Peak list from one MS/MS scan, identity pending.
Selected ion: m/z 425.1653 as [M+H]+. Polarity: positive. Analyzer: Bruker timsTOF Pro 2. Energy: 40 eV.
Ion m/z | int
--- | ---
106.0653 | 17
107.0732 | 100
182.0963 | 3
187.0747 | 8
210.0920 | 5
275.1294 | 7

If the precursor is [M+H]+, then M = 425.1653 - 1.0073 = 424.1580 Da.
Taking C22H24N4O3S from the 192 candidates at 10 ppm (+2.6 ppm error, RDBE 13).
Assigned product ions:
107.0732 C7H9N+, loss of C15H16N3O3S
106.0653 C7H8N+, loss of C15H17N3O3S
Formula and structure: C22H24N4O3S; CN(c1ccccc1)S(=O)(=O)c1cccc(C(=O)Nc2ccnn2C2CCCC2)c1
